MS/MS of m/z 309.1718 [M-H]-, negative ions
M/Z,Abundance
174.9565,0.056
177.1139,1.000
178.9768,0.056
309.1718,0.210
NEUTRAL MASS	310.1794
FORMULA	C18H22N4O
GROUPS	amide; benzene ring; piperidine; pyrimidine
SMILES	O=C(CCc1ccccc1)N1CCC(Nc2ccncn2)CC1
INSTRUMENT	Orbitrap ID-X
COLLISION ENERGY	30% (normalized)
